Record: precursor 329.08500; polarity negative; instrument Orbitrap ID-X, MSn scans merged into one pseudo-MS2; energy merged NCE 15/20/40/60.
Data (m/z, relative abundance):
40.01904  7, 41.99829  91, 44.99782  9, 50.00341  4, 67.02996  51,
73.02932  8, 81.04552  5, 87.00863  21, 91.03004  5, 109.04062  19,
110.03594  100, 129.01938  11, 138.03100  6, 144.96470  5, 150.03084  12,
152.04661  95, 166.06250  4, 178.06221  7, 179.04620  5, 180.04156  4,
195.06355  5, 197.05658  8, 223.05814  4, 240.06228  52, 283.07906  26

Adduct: [M+HCOO]-
Formula: C9H12N6O5
Name: 4'-Azidocytidine
Smiles: [N-]=[N+]=NC1(CO)OC(n2ccc(N)nc2=O)C(O)C1O
